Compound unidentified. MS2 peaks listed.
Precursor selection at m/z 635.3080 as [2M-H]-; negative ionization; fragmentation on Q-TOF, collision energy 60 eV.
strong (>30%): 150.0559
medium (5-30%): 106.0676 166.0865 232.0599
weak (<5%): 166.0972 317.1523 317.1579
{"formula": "C17H22N2O4", "smiles": "Cc1ccc(C(=O)O)cc1NC(=O)CCC(=O)NC1CCCC1"}
